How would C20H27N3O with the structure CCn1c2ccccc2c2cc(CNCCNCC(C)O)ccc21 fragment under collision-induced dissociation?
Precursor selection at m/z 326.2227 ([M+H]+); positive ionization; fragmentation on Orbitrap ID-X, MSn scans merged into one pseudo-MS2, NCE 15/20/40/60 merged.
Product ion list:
strong (>30%): 208.1122 180.0808
medium (5-30%): 193.0886 179.0731 192.0808 152.0620 191.0730 165.0699
